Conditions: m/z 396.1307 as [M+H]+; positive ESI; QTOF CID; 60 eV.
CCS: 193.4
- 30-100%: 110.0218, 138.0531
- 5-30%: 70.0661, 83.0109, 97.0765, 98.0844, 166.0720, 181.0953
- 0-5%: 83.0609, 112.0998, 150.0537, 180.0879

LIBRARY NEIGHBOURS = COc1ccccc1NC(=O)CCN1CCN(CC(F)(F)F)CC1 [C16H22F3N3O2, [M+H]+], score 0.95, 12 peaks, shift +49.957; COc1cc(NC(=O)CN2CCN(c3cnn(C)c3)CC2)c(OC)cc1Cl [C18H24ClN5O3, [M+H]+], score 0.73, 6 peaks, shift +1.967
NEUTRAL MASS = 395.1224
CANDIDATE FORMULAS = C10H26ClN5O7S (-1.8 ppm), C16H21ClF3N3O3 (+2.7 ppm), C18H18N7O2P (-6.4 ppm); 143 CHNOPSFCl formulas within 10 ppm
FORMULA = C16H21ClF3N3O3
PRECURSOR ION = C16H22ClF3N3O3+
FRAGMENTS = 181.0953 C7H12F3N2+, 138.0531 C5H7F3N+, 110.0218 C3H3F3N+, 98.0844 C5H10N2+, 97.0765 C5H9N2+, 83.0109 C2H2F3+, 70.0661 C4H8N+
SMILES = COc1cc(NC(=O)CN2CCN(CC(F)(F)F)CC2)c(OC)cc1Cl
